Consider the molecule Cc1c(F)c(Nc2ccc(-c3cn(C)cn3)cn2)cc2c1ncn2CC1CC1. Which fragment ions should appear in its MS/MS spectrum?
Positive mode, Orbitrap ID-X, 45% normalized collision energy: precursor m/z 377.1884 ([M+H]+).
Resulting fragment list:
high | 173.0821 302.1272 303.1351 315.1350 323.1409 357.1815 377.1879
mid | 307.1101
